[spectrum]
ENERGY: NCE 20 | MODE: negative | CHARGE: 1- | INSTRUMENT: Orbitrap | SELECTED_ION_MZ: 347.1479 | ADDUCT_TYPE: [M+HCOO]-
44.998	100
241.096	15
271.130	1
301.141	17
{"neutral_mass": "302.1491", "formula": "C14H18N6O2", "fragments": "301.141 C14H17N6O2-", "smiles": "CCn1nccc1CN(CCO)c1ncnc2onc(C)c12"}
